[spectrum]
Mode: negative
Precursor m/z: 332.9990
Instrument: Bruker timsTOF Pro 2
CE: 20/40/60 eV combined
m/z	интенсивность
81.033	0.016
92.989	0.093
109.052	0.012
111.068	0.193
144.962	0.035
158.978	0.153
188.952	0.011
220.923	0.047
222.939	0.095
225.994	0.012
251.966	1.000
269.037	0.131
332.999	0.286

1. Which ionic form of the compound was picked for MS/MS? [M-H]-
2. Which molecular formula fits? C11H12Cl2N4O2S
3. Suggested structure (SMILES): CN(Cc1nnc[nH]1)S(=O)(=O)Cc1ccc(Cl)c(Cl)c1
